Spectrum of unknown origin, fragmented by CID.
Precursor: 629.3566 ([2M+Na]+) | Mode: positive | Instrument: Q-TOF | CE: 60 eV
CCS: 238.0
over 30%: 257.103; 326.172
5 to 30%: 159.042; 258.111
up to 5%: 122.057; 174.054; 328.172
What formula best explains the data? C18H25NO3. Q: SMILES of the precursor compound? COc1cccc(CNC(=O)C2CCC2)c1OC1CCCC1.
